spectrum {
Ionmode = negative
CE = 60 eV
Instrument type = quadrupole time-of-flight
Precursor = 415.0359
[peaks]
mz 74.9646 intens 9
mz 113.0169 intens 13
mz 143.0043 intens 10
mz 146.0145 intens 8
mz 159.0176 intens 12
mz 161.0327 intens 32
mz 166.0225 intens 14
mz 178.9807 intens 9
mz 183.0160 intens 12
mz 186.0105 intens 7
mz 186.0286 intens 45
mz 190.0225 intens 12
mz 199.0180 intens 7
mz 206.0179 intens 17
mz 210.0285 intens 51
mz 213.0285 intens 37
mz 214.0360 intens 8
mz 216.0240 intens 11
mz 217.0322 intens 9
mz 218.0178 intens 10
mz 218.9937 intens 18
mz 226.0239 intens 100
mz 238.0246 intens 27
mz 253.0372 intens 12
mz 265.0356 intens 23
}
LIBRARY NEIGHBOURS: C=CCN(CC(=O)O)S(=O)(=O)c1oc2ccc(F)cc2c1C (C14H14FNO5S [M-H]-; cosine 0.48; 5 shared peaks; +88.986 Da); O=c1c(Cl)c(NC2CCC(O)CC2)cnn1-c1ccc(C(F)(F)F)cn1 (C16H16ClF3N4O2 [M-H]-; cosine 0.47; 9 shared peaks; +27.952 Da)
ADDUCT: [M-H]-
CANDIDATE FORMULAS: C15H12ClF3N6OS (-0.5 ppm), C13H19F2N2O5PS2 (-2.2 ppm), C15H14FN2O9P (+2.6 ppm), C16H10F5N4O2P (-7.2 ppm), C10H19Cl2FN2O10 (+7.4 ppm); 313 CHNOPSFCl formulas within 10 ppm
FORMULA: C15H12ClF3N6OS
SMILES: c1(C(F)(F)F)ccc(-n2ncc(NCCc3csc(N)n3)c(Cl)c2=O)nc1
